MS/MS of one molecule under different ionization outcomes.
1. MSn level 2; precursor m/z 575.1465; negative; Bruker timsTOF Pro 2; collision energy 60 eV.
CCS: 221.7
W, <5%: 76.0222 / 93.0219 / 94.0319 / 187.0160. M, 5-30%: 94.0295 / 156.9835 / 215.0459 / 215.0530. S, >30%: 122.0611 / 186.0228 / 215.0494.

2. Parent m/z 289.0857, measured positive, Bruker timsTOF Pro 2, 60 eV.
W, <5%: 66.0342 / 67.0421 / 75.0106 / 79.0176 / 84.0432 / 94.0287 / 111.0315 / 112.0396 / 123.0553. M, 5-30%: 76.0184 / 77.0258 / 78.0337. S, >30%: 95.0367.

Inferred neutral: 288.0769 from 575.1465 as [2M-H]-, 288.0784 from 289.0857 as [M+H]+
formula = C11H16N2O5S
fragments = from the [2M-H]- precursor, 215.0494 C8H11N2O3S-, 186.0228 C7H8NO3S-, 122.0611 C7H8NO-, 94.0295 C5H4NO-, 76.0222 C2H6NS-
smiles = CCOc1ccc(S(=O)(=O)N(C)C(C)C(=O)O)cn1
